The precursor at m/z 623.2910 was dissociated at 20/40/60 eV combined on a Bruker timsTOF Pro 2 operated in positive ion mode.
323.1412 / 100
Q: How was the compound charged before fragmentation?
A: [2M+Na]+
Q: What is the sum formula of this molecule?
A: C14H24N2O3S
